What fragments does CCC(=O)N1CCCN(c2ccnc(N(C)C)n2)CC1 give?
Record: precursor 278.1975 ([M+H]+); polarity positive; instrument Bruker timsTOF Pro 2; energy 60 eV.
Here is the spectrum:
(95.062 25) C5H7N2+
(108.056 14) C5H6N3+
(109.064 8) C7H9O+
(122.072 100) C6H8N3+
(151.099 50) C7H11N4+
(165.115 28) C8H13N4+
